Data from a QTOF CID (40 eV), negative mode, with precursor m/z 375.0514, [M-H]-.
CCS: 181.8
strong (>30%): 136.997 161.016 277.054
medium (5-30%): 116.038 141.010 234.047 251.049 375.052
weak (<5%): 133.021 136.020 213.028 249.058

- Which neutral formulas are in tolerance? C17H8F4N4O2 (+0.9 ppm), C14H10ClFN8O2 (-3.3 ppm), C16H21ClO4S2 (+4.5 ppm), C9H17F5N2O4S2 (+9.8 ppm); 177 CHNOPSFCl formulas within 10 ppm
- what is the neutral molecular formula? C17H8F4N4O2
- Major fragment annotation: 234.047 C14H5FN3-, 161.016 C8H2FN2O-, 141.010 C8HN2O-, 136.997 C3F3N2O-, 116.038 C7H4N2-
- What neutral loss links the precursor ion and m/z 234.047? C3H2F3NO2
- SMILES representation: N#Cc1c(F)cccc1NC(=O)c1ccc(-c2noc(C(F)(F)F)n2)cc1
